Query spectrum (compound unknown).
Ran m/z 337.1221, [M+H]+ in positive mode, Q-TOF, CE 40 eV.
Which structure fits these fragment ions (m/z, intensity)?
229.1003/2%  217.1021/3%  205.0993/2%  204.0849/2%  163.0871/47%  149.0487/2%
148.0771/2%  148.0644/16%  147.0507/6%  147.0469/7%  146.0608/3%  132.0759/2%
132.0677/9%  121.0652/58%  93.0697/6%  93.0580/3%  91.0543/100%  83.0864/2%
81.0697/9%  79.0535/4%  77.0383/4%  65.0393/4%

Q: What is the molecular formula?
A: C16H20N2O4S
Q: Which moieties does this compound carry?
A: sulfone; methoxy; benzene ring
Q: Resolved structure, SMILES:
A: COc1ccccc1Cc1noc(CC2CCCS(=O)(=O)C2)n1
